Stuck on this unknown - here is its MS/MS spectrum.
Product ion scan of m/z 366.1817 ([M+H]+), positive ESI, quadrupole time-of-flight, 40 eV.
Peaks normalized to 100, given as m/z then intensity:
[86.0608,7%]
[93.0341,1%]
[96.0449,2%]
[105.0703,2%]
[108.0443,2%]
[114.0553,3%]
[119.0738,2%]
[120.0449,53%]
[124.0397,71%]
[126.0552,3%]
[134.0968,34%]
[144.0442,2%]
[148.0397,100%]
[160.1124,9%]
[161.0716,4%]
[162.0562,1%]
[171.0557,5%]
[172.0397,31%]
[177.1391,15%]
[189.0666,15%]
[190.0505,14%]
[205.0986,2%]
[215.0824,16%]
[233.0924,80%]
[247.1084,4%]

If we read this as [M+H]+, the neutral should be 366.1817 - 1.0073 = 365.1744 Da.
With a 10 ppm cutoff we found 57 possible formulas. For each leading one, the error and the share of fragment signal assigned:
C21H23N3O3 +1.3 ppm, 97%
C18H24FN3O4 -1.8 ppm, 97%
C15H24N7O2P +4.1 ppm, 94%
C14H20FN9O2 +5.5 ppm, 77%
Equal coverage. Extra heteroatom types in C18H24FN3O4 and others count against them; C21H23N3O3 stands (+1.3 ppm, RDBE 12).
Product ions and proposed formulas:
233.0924 C12H13N2O3+, loss of C9H11N
215.0824 C12H11N2O2+, loss of C9H13NO
189.0666 C10H9N2O2+, loss of C11H15NO
177.1391 C11H17N2+, loss of C10H7NO3
172.0397 C10H6NO2+, loss of C11H18N2O
148.0397 C8H6NO2+, loss of C13H18N2O
134.0968 C9H12N+, loss of C12H12N2O3
124.0397 C6H6NO2+, loss of C15H18N2O
120.0449 C7H6NO+, loss of C14H18N2O2
Fragments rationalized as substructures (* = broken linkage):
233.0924 *CCN(*)C(=O)CC1Oc2ccccc2NC1=O
177.1391 *N1CCN(C)CC1c1ccccc1
148.0397 *C1Oc2ccccc2NC1=O
134.0968 *C(CN(*)C)c1ccccc1
Solution: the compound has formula C21H23N3O3 and SMILES CN1CCN(C(=O)CC2Oc3ccccc3NC2=O)C(c2ccccc2)C1.
